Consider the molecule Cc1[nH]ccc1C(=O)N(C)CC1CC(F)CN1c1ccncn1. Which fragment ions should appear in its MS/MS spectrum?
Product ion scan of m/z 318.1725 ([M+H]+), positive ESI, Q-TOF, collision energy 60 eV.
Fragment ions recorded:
strong (>30%): 108.0450 [C6H6NO+]
medium (5-30%): 80.0502 160.0870 [C9H10N3+] 180.0949 [C9H11FN3+]
weak (<5%): 96.0819 [C6H10N+] 106.0652 133.0764 [C8H9N2+] 168.0935 [C8H11FN3+]
